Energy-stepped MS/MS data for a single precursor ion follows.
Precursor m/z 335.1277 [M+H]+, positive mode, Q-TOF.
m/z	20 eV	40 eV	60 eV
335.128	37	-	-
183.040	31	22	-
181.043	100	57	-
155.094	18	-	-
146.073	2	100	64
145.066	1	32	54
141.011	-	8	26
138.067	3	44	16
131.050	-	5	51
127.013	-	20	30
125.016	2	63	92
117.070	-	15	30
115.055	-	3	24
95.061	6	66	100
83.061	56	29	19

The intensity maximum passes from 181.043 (C10H10ClO+) at low energy to 95.061 (C5H7N2+) at high energy.
Q: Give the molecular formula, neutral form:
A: C16H19ClN4O2
Q: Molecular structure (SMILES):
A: Cn1cc(CNC(=O)NC2CCCOc3cc(Cl)ccc32)cn1
